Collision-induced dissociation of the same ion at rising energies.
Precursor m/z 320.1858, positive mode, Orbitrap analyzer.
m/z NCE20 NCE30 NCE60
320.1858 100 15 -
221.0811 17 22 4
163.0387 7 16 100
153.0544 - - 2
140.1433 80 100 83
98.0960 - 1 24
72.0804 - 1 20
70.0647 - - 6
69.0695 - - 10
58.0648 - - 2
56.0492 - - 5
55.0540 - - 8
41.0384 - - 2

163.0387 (C9H7O3+) becomes the base peak at high energy, while 320.1858 (C18H26NO4+) holds that role at low energy.
{"adduct": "[M+H]+", "fragments": "221.0811 C12H13O4+; 163.0387 C9H7O3+; 140.1433 C9H18N+; 98.0960 C6H12N+; 72.0804 C4H10N+; 69.0695 C5H9+", "formula": "C18H25NO4", "smiles": "CC1CCN(CC(C)OC(=O)c2ccc3c(c2)OCCO3)CC1"}
